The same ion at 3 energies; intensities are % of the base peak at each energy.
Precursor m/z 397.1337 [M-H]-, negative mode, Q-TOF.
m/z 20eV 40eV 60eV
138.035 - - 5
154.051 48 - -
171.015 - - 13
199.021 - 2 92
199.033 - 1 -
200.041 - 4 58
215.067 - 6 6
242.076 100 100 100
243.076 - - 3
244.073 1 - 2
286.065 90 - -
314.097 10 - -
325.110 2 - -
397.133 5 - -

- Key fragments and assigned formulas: 286.065 C14H12N3O2S-; 242.076 C13H12N3S-; 154.051 C7H8NO3-
- Identify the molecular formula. C20H22N4O3S
- Predicted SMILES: C=CCNC(=O)C(C)OC(=O)c1cc(-c2cccs2)nc2c1cnn2C(C)C
- Compound: 1-[(prop-2-en-1-yl)carbamoyl]ethyl 1-(propan-2-yl)-6-(thiophen-2-yl)-1H-pyrazolo[3,4-b]pyridine-4-carboxylate
